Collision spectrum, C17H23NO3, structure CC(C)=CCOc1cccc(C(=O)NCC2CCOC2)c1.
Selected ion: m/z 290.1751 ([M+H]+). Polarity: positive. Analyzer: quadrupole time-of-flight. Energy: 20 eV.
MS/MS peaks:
m/z 93.0338[2] 121.0288[95] 189.0916[100] 222.1127[12] 290.1754[46].
